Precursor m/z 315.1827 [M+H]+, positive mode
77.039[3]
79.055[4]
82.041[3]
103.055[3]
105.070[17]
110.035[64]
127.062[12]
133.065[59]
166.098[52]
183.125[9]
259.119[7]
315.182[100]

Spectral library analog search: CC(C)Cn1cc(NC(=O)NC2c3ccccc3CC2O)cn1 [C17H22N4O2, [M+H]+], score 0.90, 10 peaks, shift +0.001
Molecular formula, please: C17H22N4O2
Annotate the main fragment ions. 166.098 C8H12N3O+; 133.065 C9H9O+; 127.062 C4H7N4O+; 110.035 C4H4N3O+; 105.070 C8H9+
Which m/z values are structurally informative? 77.039 = phenyl
RDBE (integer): 9
Structural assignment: CC(C)Cn1cc(NC(=O)NC2CCc3c(O)cccc32)cn1
What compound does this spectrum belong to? 1-(4-hydroxy-2,3-dihydro-1H-inden-1-yl)-3-[1-(2-methylpropyl)-1H-pyrazol-4-yl]urea
MS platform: Bruker timsTOF Pro 2
CE: stepped 20/40/60 eV
CCS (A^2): 184.8
